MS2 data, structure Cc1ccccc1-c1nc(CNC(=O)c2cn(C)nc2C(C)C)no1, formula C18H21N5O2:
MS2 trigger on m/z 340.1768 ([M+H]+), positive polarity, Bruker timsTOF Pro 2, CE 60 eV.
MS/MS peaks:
(82.029,47), (83.061,42) "C4H7N2+", (91.054,28) "C7H7+", (92.050,19) "C6H6N+", (95.061,40), (106.066,19) "C7H8N+", (109.040,84) "C5H5N2O+", (123.056,100) "C6H7N2O+", (123.092,26) "C7H11N2+", (133.076,30) "C8H9N2+", (143.073,16), (151.087,50) "C8H11N2O+"
